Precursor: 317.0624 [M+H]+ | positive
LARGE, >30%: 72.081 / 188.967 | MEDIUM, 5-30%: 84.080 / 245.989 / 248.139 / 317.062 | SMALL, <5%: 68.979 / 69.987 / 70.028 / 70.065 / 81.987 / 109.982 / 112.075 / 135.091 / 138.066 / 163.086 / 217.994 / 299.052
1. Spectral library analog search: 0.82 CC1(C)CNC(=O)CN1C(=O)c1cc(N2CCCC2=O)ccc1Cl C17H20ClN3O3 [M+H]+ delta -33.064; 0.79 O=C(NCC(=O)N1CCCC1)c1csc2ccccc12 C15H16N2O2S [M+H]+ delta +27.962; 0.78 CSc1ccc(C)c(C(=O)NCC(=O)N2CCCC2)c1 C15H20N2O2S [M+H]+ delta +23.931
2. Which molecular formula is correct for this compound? C12H16N2O4S2
3. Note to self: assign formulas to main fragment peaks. 188.967 C6H5O3S2+; 84.080 C5H10N+; 72.081 C4H10N+
4. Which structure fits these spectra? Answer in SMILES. CS(=O)(=O)c1cc(C(=O)NCC(=O)N2CCCC2)cs1
5. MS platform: Orbitrap ID-X
6. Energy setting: merged NCE 15/20/60
